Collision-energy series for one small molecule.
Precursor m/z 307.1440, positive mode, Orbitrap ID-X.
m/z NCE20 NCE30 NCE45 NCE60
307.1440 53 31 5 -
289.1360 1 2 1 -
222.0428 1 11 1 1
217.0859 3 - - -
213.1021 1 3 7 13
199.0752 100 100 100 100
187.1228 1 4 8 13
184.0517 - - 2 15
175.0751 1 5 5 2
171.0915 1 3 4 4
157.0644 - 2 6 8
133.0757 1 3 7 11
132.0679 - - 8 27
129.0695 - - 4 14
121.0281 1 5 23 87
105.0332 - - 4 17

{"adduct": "[M+H]+", "fragments": "213.1021 C13H13N2O+; 199.0752 C13H11O2+; 187.1228 C12H15N2+; 184.0517 C12H8O2+; 133.0757 C8H9N2+; 132.0679 C8H8N2+; 129.0695 C10H9+; 121.0281 C7H5O2+", "formula": "C19H18N2O2", "smiles": "Nc1ccccc1NC1=C2C(=O)c3ccccc3OC2CCC1"}
